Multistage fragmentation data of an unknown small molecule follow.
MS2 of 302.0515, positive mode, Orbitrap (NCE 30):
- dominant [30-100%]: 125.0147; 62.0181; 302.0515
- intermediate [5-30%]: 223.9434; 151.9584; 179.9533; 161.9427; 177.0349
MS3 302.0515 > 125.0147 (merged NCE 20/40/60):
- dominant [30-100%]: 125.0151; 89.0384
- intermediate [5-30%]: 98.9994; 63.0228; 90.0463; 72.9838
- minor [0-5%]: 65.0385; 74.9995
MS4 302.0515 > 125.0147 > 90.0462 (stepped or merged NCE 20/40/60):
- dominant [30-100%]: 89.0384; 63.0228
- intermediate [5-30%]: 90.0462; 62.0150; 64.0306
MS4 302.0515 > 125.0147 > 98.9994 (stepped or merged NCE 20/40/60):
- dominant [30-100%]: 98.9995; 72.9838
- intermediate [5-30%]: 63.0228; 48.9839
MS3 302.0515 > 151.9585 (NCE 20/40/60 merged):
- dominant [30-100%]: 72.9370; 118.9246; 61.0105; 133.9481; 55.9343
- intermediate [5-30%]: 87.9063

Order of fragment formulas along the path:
C15H13ClN3S+ -(C8H7N3S)-> C7H6Cl+ -(Cl)-> C7H6+
C15H13ClN3S+ -(C8H7N3S)-> C7H6Cl+ -(C2H2)-> C5H4Cl+
Q: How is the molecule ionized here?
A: [M+H]+
Q: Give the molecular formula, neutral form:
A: C15H12ClN3S
Q: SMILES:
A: Clc1cccc(CSc2ncn(-c3ccccc3)n2)c1
